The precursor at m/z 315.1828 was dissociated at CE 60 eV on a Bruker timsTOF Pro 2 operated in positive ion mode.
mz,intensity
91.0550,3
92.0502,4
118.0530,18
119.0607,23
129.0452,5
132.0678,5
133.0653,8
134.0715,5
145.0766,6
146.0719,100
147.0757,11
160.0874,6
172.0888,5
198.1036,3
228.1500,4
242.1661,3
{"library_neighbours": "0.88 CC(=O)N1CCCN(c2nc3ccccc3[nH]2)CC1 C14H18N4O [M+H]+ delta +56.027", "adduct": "[M+H]+", "candidate_formulas": "C16H27ClN2O2 (-1.9 ppm), C17H22N4O2 (+4.0 ppm), C14H26N4O2S (-6.8 ppm), C14H23F5N2 (-8.3 ppm), C14H28F2O3S (+8.9 ppm); 26 CHNOPSFCl formulas within 10 ppm", "formula": "C17H22N4O2", "fragments": "146.0719 C8H8N3+, 119.0607 C7H7N2+, 118.0530 C7H6N2+", "smiles": "NC(=O)C1CCC(C2CCN(c3nc4ccccc4[nH]3)CC2)O1"}
